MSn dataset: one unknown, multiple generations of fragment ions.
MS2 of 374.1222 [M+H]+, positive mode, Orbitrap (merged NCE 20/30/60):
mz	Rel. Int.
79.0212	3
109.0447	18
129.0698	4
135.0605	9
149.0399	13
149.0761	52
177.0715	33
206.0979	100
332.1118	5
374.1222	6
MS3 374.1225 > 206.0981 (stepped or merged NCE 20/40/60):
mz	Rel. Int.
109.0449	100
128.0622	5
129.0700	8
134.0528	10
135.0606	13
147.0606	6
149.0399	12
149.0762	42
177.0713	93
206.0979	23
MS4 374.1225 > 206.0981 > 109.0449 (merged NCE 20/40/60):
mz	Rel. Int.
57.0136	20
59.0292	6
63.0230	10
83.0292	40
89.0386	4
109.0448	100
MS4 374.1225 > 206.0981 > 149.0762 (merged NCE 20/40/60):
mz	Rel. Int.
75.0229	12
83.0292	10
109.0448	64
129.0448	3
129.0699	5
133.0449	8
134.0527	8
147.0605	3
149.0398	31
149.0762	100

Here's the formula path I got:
C20H21FNO3S+ -(C8H8O2S)-> C12H13FNO+ -(C5H7NO)-> C7H6F+
C20H21FNO3S+ -(C8H8O2S)-> C12H13FNO+ -(C2H3NO)-> C10H10F+
formula: C20H20FNO3S
name: Prasugrel
smiles: CC(=O)Oc1cc2c(s1)CCN(C(C(=O)C1CC1)c1ccccc1F)C2
